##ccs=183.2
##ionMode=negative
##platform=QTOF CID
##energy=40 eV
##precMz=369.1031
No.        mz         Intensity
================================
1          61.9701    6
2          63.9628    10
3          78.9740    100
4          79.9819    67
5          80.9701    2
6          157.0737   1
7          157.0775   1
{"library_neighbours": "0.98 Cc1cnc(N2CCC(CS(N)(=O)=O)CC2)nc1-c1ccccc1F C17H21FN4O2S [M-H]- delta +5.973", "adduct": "[M-H]-", "neutral_mass": "370.1100", "formula": "C18H18N4O3S", "rdbe": "12", "smiles": "NS(=O)(=O)Cc1ccc(NC(=O)c2cnn(Cc3ccccc3)c2)cc1", "name": "1-benzyl-N-[4-(sulfamoylmethyl)phenyl]-1H-pyrazole-4-carboxamide"}
